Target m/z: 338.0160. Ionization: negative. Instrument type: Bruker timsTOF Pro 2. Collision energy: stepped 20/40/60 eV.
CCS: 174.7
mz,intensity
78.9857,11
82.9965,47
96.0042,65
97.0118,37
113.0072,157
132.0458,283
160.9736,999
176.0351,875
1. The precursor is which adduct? [M-H]-
2. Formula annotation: C14H13NO5S2
3. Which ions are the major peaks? 176.0351 C9H6NO3-; 160.9736 C5H5O2S2-; 132.0458 C8H6NO-
4. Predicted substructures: carboxylic acid; amide; sulfone; benzene ring; thiophene
5. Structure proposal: CS(=O)(=O)c1ccsc1C(=O)NCc1cccc(C(=O)O)c1
